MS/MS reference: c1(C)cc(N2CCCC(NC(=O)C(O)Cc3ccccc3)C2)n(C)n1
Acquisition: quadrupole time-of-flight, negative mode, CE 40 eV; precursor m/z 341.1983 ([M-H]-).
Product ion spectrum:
103.055 (223) <C8H7->
108.046 (484) <C6H6NO->
110.073 (285) <C5H8N3->
119.050 (124) <C8H7O->
124.087 (82) <C6H10N3->
146.061 (108) <C9H8NO->
159.081 (136) <C11H11O->
176.120 (154) <C10H14N3->
200.108 (183) <C13H14NO->
221.140 (310) <C11H17N4O->
249.136 (1000) <C12H17N4O2->
323.188 (382) <C19H23N4O->
CCS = 190.9
